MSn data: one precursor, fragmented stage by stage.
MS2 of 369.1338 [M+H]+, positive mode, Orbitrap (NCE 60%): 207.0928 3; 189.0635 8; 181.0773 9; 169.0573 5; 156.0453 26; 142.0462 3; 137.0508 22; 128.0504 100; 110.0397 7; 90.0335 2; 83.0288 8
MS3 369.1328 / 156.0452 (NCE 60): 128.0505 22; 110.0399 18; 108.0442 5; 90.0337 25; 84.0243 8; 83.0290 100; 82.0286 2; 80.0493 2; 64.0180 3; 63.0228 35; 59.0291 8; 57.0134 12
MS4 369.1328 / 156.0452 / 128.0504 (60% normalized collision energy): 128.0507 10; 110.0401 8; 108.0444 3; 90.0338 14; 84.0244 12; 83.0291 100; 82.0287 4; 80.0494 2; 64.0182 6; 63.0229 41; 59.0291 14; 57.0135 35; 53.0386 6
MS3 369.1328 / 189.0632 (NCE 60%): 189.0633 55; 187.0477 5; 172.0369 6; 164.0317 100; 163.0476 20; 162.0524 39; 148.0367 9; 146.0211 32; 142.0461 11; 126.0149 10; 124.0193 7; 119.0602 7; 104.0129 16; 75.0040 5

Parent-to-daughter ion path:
C17H17F4N4O+, minus C7H11F4N3 gives C10H6NO+, minus CO gives C9H6N+
C17H17F4N4O+, minus C9H9FN2O gives C8H8F3N2+
State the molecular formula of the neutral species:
C17H16F4N4O
Structure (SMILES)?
c1(C(F)(F)F)ccc(N2CCN(C(=O)c3ncc(C)cc3F)CC2)nc1
